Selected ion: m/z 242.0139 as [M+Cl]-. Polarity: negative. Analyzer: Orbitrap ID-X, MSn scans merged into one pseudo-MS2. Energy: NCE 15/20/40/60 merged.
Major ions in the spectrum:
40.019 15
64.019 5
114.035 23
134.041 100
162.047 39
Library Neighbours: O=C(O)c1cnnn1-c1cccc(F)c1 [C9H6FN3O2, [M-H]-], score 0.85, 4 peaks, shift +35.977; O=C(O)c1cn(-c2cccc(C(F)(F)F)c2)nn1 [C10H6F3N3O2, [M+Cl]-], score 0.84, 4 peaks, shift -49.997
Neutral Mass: 207.0444
Candidate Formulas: C9H6FN3O2 (+0.5 ppm), C10H10NO2P (-2.0 ppm), C11H10ClNO (-2.9 ppm)
Formula: C9H6FN3O2
Precursor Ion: C9H6ClFN3O2-
Fragments: 162.047 C8H5FN3-
Groups: carboxylic acid, benzene ring, aryl fluoride
Smiles: c1cc(F)ccc1-n1cc(C(=O)O)nn1
Name: 1-(4-fluorophenyl)-1H-1,2,3-triazole-4-carboxylic acid
